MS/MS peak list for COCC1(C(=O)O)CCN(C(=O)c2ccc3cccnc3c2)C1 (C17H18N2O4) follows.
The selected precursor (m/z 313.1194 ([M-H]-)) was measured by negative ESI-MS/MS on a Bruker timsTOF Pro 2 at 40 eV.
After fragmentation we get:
+++ (over 30%) at m/z 128.050 [C9H6N-] 237.105 [C15H13N2O-].
++ (5 to 30%) at m/z 80.051 [C5H6N-] 108.048.
+ (up to 5%) at m/z 210.091 [C14H12NO-] 235.085.
CCS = 179.7
